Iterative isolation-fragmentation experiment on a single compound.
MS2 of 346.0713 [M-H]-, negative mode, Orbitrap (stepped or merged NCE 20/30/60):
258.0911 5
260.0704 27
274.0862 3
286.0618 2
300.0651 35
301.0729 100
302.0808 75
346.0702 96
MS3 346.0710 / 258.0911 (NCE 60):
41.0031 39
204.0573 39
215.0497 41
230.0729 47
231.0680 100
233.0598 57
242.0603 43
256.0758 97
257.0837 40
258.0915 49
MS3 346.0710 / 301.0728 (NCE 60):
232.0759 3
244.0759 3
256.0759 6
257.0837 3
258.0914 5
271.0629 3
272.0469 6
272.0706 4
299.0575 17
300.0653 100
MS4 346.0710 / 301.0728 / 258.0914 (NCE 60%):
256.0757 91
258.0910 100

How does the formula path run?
C20H12NO5-, minus C2O4 gives C18H12NO-
C20H12NO5-, minus CHO2 gives C19H11NO3-
1. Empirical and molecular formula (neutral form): C20H13NO5
2. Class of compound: 1-benzopyrans
3. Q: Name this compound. 5-Aminofluorescein
4. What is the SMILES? Nc1ccc2c(c1)C(=O)OC21c2ccc(O)cc2Oc2cc(O)ccc21
